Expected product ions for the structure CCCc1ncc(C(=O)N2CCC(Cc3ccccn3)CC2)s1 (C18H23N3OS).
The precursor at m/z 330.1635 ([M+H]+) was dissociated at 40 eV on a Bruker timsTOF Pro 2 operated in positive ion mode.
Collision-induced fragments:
Masse 203.1181, Int. 0.022 = C12H15N2O+
Masse 160.1125, Int. 0.052 = C11H14N+
Masse 154.0324, Int. 0.516 = C7H8NOS+
Masse 126.0376, Int. 1.000 = C6H8NS+
Masse 83.9907, Int. 0.026 = C3H2NS+
